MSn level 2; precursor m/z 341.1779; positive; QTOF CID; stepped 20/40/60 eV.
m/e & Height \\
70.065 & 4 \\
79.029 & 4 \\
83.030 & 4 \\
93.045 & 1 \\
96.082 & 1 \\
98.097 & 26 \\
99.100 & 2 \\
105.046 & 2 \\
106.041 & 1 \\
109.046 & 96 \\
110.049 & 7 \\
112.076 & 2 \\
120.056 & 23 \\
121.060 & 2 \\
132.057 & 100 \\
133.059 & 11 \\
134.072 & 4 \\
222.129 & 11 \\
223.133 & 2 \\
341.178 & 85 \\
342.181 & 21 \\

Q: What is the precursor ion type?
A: [M+H]+
Q: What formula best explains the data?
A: C19H21FN4O
Q: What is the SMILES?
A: Fc1ccc(COC2CCN(Cc3cnc4cnccn34)CC2)cc1
